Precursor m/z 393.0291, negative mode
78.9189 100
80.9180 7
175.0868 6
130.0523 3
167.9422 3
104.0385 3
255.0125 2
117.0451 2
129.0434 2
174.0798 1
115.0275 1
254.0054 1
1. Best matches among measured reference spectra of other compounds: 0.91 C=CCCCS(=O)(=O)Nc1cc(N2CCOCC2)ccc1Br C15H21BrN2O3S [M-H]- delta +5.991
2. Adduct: [M-H]-
3. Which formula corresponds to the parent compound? C14H20BrFN2O3S
4. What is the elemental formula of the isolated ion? C14H19BrFN2O3S-
5. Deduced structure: C1COCCN1c1ccc(Br)c(NS(=O)(=O)CCCCF)c1
6. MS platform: Bruker timsTOF Pro 2
7. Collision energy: 60 eV
8. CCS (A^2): 183.0
